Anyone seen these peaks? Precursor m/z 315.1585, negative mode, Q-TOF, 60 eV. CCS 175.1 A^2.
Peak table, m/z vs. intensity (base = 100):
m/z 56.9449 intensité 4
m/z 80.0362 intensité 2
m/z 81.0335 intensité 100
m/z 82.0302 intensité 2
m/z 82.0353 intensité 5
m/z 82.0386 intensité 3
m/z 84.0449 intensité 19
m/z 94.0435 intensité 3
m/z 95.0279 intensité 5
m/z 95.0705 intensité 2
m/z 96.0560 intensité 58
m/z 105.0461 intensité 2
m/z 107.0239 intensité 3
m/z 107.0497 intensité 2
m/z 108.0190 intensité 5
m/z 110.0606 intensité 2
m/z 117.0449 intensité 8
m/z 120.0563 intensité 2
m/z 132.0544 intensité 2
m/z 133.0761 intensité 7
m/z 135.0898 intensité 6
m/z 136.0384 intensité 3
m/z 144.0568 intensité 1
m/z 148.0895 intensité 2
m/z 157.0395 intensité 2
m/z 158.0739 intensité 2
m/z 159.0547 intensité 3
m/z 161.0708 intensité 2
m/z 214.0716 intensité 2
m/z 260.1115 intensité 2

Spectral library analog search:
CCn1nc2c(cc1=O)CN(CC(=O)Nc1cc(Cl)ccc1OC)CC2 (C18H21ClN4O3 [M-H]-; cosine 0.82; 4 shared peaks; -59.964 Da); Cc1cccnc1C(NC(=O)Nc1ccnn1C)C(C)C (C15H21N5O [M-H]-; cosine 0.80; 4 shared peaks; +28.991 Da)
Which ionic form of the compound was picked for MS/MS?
[M-H]-
Elemental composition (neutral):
C15H20N6O2
Assigned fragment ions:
133.0761 C8H9N2-, 117.0449 C7H5N2-, 96.0560 C4H6N3-, 84.0449 C4H6NO-, 81.0335 C5H5O-
SMILES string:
CN1C(=O)CCC(C(=O)Nc2nccn2C)C1c1nccn1C
